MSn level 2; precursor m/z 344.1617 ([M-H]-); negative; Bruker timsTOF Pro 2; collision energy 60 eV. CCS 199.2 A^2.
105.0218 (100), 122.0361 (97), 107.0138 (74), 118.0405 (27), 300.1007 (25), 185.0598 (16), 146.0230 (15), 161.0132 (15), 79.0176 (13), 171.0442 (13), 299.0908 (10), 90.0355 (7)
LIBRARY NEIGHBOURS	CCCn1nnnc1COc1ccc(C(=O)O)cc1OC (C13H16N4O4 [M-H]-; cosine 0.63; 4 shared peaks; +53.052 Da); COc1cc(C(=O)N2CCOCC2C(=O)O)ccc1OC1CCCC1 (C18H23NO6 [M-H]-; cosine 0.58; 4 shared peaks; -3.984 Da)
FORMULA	C18H23N3O4
FRAGMENTS	300.1007 C15H14N3O4-, 299.0908 C15H13N3O4-, 122.0361 C5H4N3O-, 118.0405 C6H4N3-, 105.0218 C6H3NO-, 90.0355 C6H4N-
SMILES	CCOc1ccc(C(=O)Nc2cnn(CC3CCCO3)c2)cc1OC
NAME	4-ethoxy-3-methoxy-N-{1-[(oxolan-2-yl)methyl]-1H-pyrazol-4-yl}benzamide
